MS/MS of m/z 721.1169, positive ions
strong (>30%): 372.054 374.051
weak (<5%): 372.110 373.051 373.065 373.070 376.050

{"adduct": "[2M+Na]+", "formula": "C16H16ClN3O2S", "precursor_ion": "C32H32Cl2N6NaO4S2+", "fragments": "372.054 C16H16ClN3NaO2S+", "instrument": "Bruker timsTOF Pro 2", "collision_energy": "20 eV", "ccs": "265.3"}
